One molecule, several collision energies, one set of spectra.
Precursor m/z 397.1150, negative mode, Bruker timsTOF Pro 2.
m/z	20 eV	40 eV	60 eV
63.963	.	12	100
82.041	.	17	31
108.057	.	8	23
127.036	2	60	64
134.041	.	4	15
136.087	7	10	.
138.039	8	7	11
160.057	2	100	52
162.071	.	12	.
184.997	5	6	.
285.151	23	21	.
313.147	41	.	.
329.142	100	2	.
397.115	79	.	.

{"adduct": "[M-H]-", "formula": "C17H20F2N4O3S", "smiles": "CCn1nccc1N1CCCC(NS(=O)(=O)Cc2c(F)cccc2F)C1=O"}
